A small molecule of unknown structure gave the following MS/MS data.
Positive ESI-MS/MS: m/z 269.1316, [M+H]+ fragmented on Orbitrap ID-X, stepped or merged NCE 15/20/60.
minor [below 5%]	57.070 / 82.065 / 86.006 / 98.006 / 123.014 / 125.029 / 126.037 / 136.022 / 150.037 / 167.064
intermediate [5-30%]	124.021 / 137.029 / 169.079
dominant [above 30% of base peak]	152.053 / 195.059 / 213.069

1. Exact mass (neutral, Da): 268.1245
2. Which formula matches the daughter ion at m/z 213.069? C9H13N2O2S+
3. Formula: C13H20N2O2S
4. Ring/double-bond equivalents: 5
5. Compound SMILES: c1(C2CCN(C(=O)OC(C)(C)C)CC2)nccs1
